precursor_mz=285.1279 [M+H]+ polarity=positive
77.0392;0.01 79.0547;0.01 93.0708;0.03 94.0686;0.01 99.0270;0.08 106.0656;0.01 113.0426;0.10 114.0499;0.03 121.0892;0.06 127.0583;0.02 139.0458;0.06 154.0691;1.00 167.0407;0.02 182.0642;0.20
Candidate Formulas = C21H16O (+1.8 ppm), C13H17F5O (+2.3 ppm), C13H20N2O3S (+4.1 ppm), C11H17FN6S (-4.6 ppm); 29 CHNOPSFCl formulas within 10 ppm
Formula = C13H20N2O3S
Fragments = 182.0642 C9H12NOS+, 154.0691 C8H12NS+, 139.0458 C7H9NS+
Smiles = CCOC(=O)CNC(=O)Cc1nc(C(C)C)c(C)s1
Instrument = Bruker timsTOF Pro 2
Collision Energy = 40 eV
Ccs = 168.8
